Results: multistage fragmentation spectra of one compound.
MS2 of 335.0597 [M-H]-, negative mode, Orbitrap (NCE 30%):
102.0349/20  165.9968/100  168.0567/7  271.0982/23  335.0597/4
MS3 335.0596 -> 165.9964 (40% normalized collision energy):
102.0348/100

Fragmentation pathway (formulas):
C17H11N4O2S- -(C10H7N3)-> C7H4NO2S-
Best-fit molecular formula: C17H12N4O2S. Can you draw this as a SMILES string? Cc1ccc(NS(=O)(=O)c2cccc(C#N)c2)c2[nH]cc(C#N)c12.
